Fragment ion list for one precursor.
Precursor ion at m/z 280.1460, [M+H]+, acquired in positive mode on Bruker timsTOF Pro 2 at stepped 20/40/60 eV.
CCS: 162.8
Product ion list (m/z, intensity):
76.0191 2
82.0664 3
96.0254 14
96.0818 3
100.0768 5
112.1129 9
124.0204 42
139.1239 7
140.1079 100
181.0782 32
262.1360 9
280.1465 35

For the [M+H]+ case the neutral comes to 280.1460 - 1.0073 = 279.1387 Da.
Mass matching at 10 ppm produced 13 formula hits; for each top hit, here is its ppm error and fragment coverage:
C14H18FN3O2 +1.5 ppm, 100%
C9H19ClFN7 +4.6 ppm, 87%
C17H17N3O +5.6 ppm, 94%
C14H18FN3O2 explains m/z 96.0254 as C5H3FN+, a fragment for which C17H17N3O has no subformula.
The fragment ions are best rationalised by C14H18FN3O2 (delta +1.5 ppm, RDBE 7).
Taking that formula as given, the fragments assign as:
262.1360 C14H17FN3O+, loss of water (H2O)
181.0782 C9H10FN2O+, loss of C5H9NO
140.1079 C8H14NO+, loss of C6H5FN2O
124.0204 C6H3FNO+, loss of C8H16N2O
96.0254 C5H3FN+, loss of C9H16N2O2
Q: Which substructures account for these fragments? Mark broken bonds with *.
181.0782 *C(C)CNC(=O)c1ccncc1F
140.1079 *CC(C)N1CCCCC1=O
124.0204 *C(=O)c1ccncc1F
96.0254 *c1ccncc1F
Identification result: 3-fluoro-N-[2-(2-oxopiperidin-1-yl)propyl]pyridine-4-carboxamide (C14H18FN3O2) with SMILES CC(CNC(=O)c1ccncc1F)N1CCCCC1=O.
